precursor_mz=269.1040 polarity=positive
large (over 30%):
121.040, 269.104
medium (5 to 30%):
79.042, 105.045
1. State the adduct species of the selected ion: [M+H]+
2. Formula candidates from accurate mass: C6H14ClFN8O (+1.5 ppm), C11H13FN4O3 (-1.7 ppm), C14H12N4O2 (+2.6 ppm), C14H20OS2 (+4.4 ppm), C9H13ClN8 (+5.8 ppm); 21 CHNOPSFCl formulas within 10 ppm
3. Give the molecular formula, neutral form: C14H12N4O2
4. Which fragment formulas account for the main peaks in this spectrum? 79.042 C5H5N+
5. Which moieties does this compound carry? pyridine
6. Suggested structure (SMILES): CCc1cc(-c2nc(-c3ccncc3)no2)cc(=O)[nH]1
7. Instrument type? Bruker timsTOF Pro 2
8. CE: 20/40/60 eV combined
9. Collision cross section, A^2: 171.5
